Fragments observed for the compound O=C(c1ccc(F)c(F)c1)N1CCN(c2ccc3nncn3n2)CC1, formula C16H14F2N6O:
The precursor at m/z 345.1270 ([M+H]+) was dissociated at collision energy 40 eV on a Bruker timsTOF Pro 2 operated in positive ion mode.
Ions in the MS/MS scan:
strong (>30%): 141.0151 [C7H3F2O+]
medium (5-30%): 113.0208 121.0515 162.0792 210.0737 [C11H10F2NO+] 345.1283 [C16H15F2N6O+]
weak (<5%): 83.0615 [C4H7N2+] 84.0694 [C4H8N2+] 263.1026
